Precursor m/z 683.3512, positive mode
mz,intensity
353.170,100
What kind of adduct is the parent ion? [2M+Na]+. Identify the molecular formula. C16H22N6O2. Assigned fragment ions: 353.170 C16H22N6NaO2+. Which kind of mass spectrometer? Bruker timsTOF Pro 2. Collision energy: 20/40/60 eV combined. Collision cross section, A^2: 259.4.
